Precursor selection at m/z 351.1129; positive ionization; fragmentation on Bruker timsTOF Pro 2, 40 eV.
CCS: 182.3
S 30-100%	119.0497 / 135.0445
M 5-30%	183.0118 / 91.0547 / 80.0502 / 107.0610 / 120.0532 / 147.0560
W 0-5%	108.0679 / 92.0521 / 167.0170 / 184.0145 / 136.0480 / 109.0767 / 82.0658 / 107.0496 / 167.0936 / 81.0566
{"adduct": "[M+H]+", "neutral_mass": "350.1049", "candidate_formulas": "C15H18N4O4S (+2.1 ppm), C20H15FN2O3 (-3.0 ppm), C13H20F5O3P (-4.0 ppm), C9H21Cl2FN6O3 (+5.7 ppm); 103 CHNOPSFCl formulas within 10 ppm", "formula": "C15H18N4O4S", "diagnostic_ions": "91.0547 = benzyl/tropylium", "smiles": "COC1CN(S(=O)(=O)c2ccc3c(c2)CCO3)CC1c1c[nH]nn1"}
